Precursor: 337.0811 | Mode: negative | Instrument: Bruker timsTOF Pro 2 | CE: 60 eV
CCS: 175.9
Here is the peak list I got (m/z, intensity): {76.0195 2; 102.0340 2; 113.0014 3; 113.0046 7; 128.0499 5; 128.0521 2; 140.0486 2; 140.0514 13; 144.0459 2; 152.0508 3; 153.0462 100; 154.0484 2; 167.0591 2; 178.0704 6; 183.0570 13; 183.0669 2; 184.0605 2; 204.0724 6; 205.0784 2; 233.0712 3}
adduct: [M-H]-
fragments: 233.0712 C15H9N2O-, 153.0462 C10H5N2-, 128.0499 C9H6N-, 113.0046 C5H2FO2-
formula: C16H13F3N2O3
rdbe: 10
smiles: O=C(O)C1CN(C(=O)c2ccc3ccccc3n2)CC1C(F)(F)F
name: (3S,4S)-1-(quinoline-2-carbonyl)-4-(trifluoromethyl)pyrrolidine-3-carboxylic acid
